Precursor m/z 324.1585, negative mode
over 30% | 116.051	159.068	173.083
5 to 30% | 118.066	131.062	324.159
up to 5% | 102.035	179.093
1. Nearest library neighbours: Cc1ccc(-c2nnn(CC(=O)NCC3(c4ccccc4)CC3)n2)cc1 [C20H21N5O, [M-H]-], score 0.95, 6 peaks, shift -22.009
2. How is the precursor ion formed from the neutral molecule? [M-H]-
3. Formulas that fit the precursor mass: C16H19N7O (+2.1 ppm), C20H23NO3 (-6.2 ppm), C11H25FN5O3P (-6.5 ppm), C12H25ClFN5O2 (-7.1 ppm), C13H29ClN3O2P (-8.7 ppm); 33 CHNOPSFCl formulas within 10 ppm
4. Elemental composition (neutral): C16H19N7O
5. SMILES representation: Cc1ccccc1-c1nnn(CC(=O)Nc2c(C)nn(C)c2C)n1
6. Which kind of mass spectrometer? Bruker timsTOF Pro 2
7. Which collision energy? 20 eV
8. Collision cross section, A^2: 185.1
